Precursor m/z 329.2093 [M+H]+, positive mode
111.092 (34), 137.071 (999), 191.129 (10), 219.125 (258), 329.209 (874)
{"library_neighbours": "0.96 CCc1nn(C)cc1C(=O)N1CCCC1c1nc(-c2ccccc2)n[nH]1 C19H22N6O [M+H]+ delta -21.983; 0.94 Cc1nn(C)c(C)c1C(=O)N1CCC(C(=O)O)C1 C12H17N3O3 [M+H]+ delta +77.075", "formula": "C17H24N6O", "smiles": "CCc1nn(C)cc1C(=O)N1CCCC(c2n[nH]c(C3CC3)n2)C1", "instrument": "Bruker timsTOF Pro 2", "collision_energy": "20 eV", "ccs": "179.0"}
